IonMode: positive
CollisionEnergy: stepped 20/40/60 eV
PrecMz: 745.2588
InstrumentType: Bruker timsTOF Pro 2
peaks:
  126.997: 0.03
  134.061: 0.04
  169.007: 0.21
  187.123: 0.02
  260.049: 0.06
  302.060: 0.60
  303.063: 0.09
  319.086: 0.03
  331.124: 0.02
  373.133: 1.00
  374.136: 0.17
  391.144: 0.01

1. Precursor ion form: [2M+H]+
2. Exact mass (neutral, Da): 372.1256
3. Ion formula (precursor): C36H41N8O6S2+
4. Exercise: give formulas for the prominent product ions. 169.007 C6H5N2O2S+, 134.061 C8H8NO+
5. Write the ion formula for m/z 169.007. C6H5N2O2S+
6. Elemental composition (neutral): C18H20N4O3S
7. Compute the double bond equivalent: 11
8. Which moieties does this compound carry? amide; benzene ring; thiazole
9. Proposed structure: CC(=O)Nc1nc(C(=O)Nc2cc(C(=O)NCC3CC3)ccc2C)cs1
